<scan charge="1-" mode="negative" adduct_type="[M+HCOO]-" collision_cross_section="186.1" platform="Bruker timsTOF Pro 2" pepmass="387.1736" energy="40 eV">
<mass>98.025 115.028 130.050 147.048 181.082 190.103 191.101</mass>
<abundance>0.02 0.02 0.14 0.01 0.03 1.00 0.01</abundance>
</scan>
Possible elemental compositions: C17H24F2N2O3 (-0.3 ppm), C20H23FN2O2 (+3.0 ppm), C15H26N4O3S (+8.3 ppm); 44 CHNOPSFCl formulas within 10 ppm. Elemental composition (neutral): C17H24F2N2O3. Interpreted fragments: 190.103 C12H13FN-; 130.050 C5H8NO3-. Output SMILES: C1CCCC1(CNC(=O)NCC(O)COC)c1ccc(F)cc1F.
